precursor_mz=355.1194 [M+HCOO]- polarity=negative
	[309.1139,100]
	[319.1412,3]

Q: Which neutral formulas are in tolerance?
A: C12H18N6O2S (0.0 ppm), C12H24ClN2O3P (-0.4 ppm), C12H15F5N4 (-1.6 ppm), C19H18O4 (+2.2 ppm), C11H22N2O6S (+4.3 ppm); 19 CHNOPSFCl formulas within 5 ppm
Q: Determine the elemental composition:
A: C12H18N6O2S
Q: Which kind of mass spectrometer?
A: Orbitrap ID-X
Q: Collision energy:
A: NCE 15
